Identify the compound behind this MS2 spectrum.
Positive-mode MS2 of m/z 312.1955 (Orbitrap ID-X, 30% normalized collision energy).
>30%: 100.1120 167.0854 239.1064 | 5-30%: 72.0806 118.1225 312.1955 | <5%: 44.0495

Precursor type [M+H]+; M(neutral) = 312.1955 - 1.0073 = 311.1882 Da.
We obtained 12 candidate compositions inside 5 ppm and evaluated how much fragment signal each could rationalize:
C10H23F2N7O2 +0.3 ppm, 58%
C20H25NO2 -1.0 ppm, 100%
C11H27FN5O2P -1.3 ppm, 100%
Rather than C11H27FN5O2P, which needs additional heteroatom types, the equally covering C20H25NO2 is selected (-1.0 ppm, RDBE 9).
Assign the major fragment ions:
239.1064 C16H15O2+, loss of diethylamine (C4H11N)
167.0854 C13H11+, loss of C7H15NO2
118.1225 C6H16NO+, loss of C14H10O
100.1120 C6H14N+, loss of C14H12O2
72.0806 C4H10N+, loss of C16H16O2
Structural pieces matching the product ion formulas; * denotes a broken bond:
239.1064 *CCOC(=O)C(c1ccccc1)c1ccccc1
167.0854 *C(c1ccccc1)c1ccccc1
118.1225 *OCCN(CC)CC
100.1120 *CCN(CC)CC
Class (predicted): Benzenoids > Benzene and substituted derivatives > Diphenylmethanes
Spectrum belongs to adiphenine (C20H25NO2); structure given as CCN(CC)CCOC(=O)C(c1ccccc1)c1ccccc1.
Other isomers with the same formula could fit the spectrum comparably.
